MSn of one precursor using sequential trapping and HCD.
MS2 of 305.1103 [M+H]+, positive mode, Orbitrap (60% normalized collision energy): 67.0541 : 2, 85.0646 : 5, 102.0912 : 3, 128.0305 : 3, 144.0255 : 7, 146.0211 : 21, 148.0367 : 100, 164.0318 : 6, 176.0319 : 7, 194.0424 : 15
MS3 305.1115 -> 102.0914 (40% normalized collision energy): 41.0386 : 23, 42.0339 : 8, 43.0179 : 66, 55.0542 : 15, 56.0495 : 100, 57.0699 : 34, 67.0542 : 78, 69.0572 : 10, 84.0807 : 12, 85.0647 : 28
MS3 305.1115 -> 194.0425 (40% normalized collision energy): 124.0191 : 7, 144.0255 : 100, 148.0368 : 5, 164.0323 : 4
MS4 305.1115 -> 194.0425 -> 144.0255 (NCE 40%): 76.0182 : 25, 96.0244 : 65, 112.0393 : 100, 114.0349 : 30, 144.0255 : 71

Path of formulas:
C13H16F3N2O3+ -(C8H4F3NO2)-> C5H12NO+
{"formula": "C13H15F3N2O3", "smiles": "O=C(Cn1cccc(C(F)(F)F)c1=O)NCC1CCCO1"}
